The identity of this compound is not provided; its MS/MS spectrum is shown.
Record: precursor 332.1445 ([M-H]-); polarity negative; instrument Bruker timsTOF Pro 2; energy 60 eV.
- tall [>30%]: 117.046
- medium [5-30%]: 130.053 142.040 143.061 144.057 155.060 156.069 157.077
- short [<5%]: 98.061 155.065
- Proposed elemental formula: C17H23N3O2S
- What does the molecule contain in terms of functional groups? amide; thioether; benzene ring; imidazole
- SMILES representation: CSCCC(NC(=O)C1CCOCC1)c1nc2ccccc2[nH]1
